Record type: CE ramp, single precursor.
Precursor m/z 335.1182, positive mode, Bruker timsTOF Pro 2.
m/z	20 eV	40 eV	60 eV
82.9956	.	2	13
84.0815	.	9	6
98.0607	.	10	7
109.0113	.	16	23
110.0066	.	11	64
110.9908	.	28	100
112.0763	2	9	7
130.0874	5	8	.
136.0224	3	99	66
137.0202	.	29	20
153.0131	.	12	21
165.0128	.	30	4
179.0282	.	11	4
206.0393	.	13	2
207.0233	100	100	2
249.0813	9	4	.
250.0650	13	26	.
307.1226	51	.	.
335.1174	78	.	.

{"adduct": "[M+H]+", "formula": "C15H18N4O3S", "smiles": "CC1(C)C(=O)NCCN1C(=O)CCc1nnc(-c2ccsc2)o1"}
